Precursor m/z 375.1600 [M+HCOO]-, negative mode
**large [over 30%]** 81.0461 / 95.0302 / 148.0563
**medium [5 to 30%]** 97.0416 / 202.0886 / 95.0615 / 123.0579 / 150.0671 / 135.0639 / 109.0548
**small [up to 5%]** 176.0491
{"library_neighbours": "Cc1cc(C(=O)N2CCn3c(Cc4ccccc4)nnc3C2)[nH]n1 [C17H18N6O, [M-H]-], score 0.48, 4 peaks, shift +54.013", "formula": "C16H19FN6O", "precursor_ion": "C17H20FN6O3-", "groups": "urea; benzene ring; aryl fluoride", "smiles": "CC(NC(=O)NC1CC1c1ccc(F)cc1)c1nnnn1C1CC1", "instrument": "Bruker timsTOF Pro 2", "collision_energy": "60 eV", "ccs": "189.7"}
